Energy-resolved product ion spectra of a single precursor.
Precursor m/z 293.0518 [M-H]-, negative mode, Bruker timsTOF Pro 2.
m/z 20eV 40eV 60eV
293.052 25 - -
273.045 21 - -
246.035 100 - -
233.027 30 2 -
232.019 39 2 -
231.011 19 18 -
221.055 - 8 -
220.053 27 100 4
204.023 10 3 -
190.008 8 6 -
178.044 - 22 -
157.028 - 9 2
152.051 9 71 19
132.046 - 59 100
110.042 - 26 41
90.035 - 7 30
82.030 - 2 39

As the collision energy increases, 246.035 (C11H8N3O2S-) gives way to 132.046 (C8H6NO-) as the dominant ion.
- Assign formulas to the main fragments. 273.045 C12H9N4O2S-; 246.035 C11H8N3O2S-; 152.051 C8H7FNO-; 132.046 C8H6NO-; 110.042 C6H5FN-; 90.035 C6H4N-
- Elemental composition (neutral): C12H11FN4O2S
- Best-matching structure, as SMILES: CC(=O)Nc1ccc(F)c(C(=O)Nc2nnc(C)s2)c1
